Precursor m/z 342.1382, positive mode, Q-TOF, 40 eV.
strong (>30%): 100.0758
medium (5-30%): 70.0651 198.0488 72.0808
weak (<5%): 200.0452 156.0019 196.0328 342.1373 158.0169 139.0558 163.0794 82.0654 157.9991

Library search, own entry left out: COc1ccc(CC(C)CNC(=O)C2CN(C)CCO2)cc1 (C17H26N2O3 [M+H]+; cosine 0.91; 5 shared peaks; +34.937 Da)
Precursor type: [M+H]+
State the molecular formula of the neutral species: C16H21ClFN3O2
Assign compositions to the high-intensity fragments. 198.0488 C10H10ClFN+, 196.0328 C10H8ClFN+, 156.0019 C7H4ClFN+, 100.0758 C5H10NO+, 72.0808 C4H10N+, 70.0651 C4H8N+
Which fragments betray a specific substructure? 100.0758 = methylene-morpholinium; 70.0651 = pyrrolinium (proline/pyrrolidine immonium)
Resolved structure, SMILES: CN1CCOC(C(=O)NC2CCN(c3ccc(Cl)c(F)c3)C2)C1
